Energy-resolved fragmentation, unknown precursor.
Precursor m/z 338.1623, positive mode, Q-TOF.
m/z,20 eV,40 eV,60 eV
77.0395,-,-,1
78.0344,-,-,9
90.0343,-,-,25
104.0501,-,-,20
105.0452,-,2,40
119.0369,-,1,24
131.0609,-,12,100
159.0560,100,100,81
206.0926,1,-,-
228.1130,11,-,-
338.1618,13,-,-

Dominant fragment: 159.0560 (C9H7N2O+) at low energy, 131.0609 (C8H7N2+) at high energy.
- What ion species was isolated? [M+H]+
- Interpreted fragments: 228.1130 C13H14N3O+, 159.0560 C9H7N2O+, 131.0609 C8H7N2+, 105.0452 C6H5N2+
- Elemental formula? C18H19N5O2
- Molecular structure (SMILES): Cc1nc(C(=O)N2CCCC2c2noc(C3CC3)n2)c2ccccn12
